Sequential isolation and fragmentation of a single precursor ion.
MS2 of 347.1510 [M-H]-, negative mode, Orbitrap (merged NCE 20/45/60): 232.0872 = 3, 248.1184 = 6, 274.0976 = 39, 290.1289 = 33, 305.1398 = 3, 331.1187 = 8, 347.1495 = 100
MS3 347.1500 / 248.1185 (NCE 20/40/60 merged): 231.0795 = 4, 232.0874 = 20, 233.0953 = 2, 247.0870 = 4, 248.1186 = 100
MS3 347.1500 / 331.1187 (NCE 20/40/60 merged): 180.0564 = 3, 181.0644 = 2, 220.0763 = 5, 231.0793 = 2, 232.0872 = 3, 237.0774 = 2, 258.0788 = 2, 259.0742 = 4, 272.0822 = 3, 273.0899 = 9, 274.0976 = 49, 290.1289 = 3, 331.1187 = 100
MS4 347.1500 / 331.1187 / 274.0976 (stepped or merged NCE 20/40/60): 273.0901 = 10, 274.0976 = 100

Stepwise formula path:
C20H19N4O2-, minus C4H5NO2 gives C16H14N3-
C20H19N4O2-, minus CH4 gives C19H15N4O2-, minus C2H3NO gives C17H12N3O-
Q: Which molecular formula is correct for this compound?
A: C20H20N4O2
Q: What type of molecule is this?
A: Bipyridines and oligopyridines
Q: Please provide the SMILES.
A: CCc1c(-c2ccc(C(=O)NC)nc2)cnc(N)c1-c1ccc(O)cc1
